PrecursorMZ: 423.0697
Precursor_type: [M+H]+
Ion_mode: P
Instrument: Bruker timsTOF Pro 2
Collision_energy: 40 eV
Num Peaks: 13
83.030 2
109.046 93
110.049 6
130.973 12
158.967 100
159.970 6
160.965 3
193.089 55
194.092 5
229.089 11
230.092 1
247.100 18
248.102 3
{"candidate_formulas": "C18H16ClFN4O3S (+2.0 ppm), C10H12ClF5N8O3 (-4.0 ppm), C19H14F3N2O4P (-4.5 ppm), C16H16F2O11 (-8.6 ppm); 303 CHNOPSFCl formulas within 10 ppm", "formula": "C18H16ClFN4O3S", "fragments": "109.046 C7H6F+", "diagnostic_ions": "109.046 = fluorobenzyl", "smiles": "O=C(CCS(=O)(=O)c1ccccc1Cl)Nc1ncn(Cc2cccc(F)c2)n1"}
